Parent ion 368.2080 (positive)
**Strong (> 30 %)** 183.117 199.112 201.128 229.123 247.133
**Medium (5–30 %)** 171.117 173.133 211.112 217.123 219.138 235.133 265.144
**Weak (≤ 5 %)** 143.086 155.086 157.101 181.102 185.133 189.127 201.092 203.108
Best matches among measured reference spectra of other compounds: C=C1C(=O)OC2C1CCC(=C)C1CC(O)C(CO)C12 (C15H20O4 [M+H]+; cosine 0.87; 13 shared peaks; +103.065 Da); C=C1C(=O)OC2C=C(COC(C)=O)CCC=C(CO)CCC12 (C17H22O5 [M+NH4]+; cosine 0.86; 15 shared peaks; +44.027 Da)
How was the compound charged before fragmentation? [M+NH4]+
Determine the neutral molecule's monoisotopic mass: 350.1729
Which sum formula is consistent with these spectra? C19H26O6
Chemical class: Lipids and lipid-like molecules > Prenol lipids > Terpene lactones
Canonical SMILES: C=C(C)C(=O)OC1CC(CO)CCCC(CO)=CC2OC(=O)C(=C)C21
Where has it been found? Sigesbeckia orientalis, Parkinsonia aculeata
Which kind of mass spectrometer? Orbitrap ID-X
Collision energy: NCE 15
